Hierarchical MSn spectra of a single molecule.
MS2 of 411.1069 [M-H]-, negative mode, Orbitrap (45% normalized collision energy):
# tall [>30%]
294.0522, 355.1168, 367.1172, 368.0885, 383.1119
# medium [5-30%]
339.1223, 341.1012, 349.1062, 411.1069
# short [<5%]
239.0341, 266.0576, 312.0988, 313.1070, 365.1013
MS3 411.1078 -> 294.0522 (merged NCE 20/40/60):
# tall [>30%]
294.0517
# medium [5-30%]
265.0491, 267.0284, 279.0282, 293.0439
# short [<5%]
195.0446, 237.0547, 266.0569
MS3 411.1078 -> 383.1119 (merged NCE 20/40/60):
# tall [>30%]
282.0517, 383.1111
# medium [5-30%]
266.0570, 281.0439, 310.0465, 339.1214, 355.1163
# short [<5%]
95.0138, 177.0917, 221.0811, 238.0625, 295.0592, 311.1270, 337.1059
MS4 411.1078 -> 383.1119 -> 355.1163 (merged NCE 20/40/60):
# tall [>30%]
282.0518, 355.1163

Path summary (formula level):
C22H19O8- -(C5H9O3)-> C17H10O5-
C22H19O8- -(CO)-> C21H19O7- -(CO)-> C20H19O6-
Q: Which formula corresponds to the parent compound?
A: C22H20O8
Q: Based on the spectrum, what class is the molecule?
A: Benzopyrans / 1-benzopyrans
Q: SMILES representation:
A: CC(C)(O)CCc1ccc(O)c2c(=O)c3c(O)c4c(cc3oc12)OC1OC=CC41O
Q: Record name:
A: Austocystin D
Q: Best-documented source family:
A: Trichocomaceae
